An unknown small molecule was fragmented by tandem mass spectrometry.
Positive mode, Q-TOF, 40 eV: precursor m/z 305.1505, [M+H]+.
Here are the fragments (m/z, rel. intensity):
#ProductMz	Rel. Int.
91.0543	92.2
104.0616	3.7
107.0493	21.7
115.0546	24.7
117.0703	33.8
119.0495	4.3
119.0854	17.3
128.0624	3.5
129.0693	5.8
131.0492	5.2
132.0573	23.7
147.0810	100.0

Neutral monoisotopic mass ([M+H]+): 305.1505 - 1.0073 = 304.1432 Da
formula_candidates=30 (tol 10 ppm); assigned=C16H20N2O4; error=+3.0 ppm; rdbe=8
Annotated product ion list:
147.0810 C10H11O+, loss of C6H10N2O3
132.0573 C9H8O+, loss of C7H13N2O3
131.0492 C9H7O+, loss of C7H14N2O3
129.0693 C10H9+, loss of C6H12N2O4
119.0854 C9H11+, loss of C7H10N2O4
117.0703 C9H9+, loss of C7H12N2O4
115.0546 C9H7+, loss of C7H14N2O4
107.0493 C7H7O+, loss of C9H14N2O3
91.0543 C7H7+, loss of C9H14N2O4
Substructures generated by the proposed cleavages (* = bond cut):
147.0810 *C1(c2cccc(OC)c2)CC1
132.0573 *Oc1cccc(C2(*)CC2)c1
131.0492 *Oc1cccc(C2(*)CC2)c1
119.0854 *c1cccc(C2(*)CC2)c1
We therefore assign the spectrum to COc1cccc(C2(C(=O)N3CCC(O)(C(N)=O)C3)CC2)c1, a compound of formula C16H20N2O4.
